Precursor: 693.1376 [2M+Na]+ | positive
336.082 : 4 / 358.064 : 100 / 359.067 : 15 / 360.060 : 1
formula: C15H14FN3O3S
rdbe: 10
instrument: Bruker timsTOF Pro 2
collision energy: 20 eV
ccs: 243.6
